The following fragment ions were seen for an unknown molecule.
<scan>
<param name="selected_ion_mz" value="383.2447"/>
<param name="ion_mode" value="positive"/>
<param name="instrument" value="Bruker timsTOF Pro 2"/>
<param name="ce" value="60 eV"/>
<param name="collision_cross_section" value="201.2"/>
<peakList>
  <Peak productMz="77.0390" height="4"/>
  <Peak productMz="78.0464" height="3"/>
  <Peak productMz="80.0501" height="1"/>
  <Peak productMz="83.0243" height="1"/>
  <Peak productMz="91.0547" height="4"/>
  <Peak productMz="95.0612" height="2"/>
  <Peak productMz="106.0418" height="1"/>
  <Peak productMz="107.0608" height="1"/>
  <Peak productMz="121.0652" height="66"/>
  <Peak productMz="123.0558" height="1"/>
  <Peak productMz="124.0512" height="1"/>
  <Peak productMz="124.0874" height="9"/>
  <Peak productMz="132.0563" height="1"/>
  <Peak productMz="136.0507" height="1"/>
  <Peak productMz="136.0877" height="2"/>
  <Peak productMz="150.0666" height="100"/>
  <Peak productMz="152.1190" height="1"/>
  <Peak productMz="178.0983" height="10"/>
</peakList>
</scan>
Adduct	[M+H]+
Formula	C22H30N4O2
Smiles	COc1ccc(CN(C(=O)Nc2cc(C3CCC3)nn2C)C(C)C2CC2)cc1
